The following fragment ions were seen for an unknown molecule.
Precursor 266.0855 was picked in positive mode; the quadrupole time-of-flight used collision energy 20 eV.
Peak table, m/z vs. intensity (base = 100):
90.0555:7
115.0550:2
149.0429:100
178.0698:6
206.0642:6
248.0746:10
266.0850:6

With [M+H]+ as the ion type, we get M = 266.0855 - 1.0073 = 265.0782.
Mass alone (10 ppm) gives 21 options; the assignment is C13H15NO3S, error +3.6 ppm, RDBE 7.
What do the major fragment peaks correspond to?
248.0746 C13H14NO2S+, loss of water (H2O)
206.0642 C11H12NOS+, loss of acetic acid (C2H4O2)
178.0698 C10H12NS+, loss of C3H4O3
149.0429 C9H9S+, loss of C4H7NO3
90.0555 C3H8NO2+, loss of C10H8OS
Fragments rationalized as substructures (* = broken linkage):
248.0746 *C(=O)CCNC(=O)C1SCCc2ccccc21
206.0642 *CNC(=O)C1SCCc2ccccc21
149.0429 *C1SCCc2ccccc21
90.0555 *NCCC(=O)O
Best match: c1ccc2c(c1)CCSC2C(=O)NCCC(=O)O [C13H15NO3S]
